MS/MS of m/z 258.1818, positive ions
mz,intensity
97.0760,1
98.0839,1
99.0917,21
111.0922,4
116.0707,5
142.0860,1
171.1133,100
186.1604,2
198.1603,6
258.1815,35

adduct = [M+H]+
formula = C12H23N3O3
fragments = 198.1603 C10H20N3O+; 171.1133 C8H15N2O2+; 99.0917 C5H11N2+
smiles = COCC(=O)N1CCN(CC(=O)NC(C)C)CC1
instrument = Bruker timsTOF Pro 2
collision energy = 20 eV
ccs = 165.3
